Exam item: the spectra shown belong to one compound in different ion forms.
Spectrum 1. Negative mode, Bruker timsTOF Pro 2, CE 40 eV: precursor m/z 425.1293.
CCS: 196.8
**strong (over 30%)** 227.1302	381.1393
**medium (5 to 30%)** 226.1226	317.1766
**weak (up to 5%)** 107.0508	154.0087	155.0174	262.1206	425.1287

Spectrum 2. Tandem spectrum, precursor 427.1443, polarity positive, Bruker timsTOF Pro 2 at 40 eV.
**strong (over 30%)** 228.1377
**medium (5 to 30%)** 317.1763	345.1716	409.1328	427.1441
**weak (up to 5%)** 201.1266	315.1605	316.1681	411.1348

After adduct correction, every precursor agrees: 426.1366 from 425.1293 as [M-H]-; 426.1370 from 427.1443 as [M+H]+.
{"formula": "C21H22N4O4S", "fragments": "from the [M-H]- precursor, 381.1393 C20H21N4O2S-, 227.1302 C13H15N4-", "smiles": "Cc1ccc(C(=O)O)cc1S(=O)(=O)Nc1cccc(-c2nnc3n2CCCCC3)c1"}
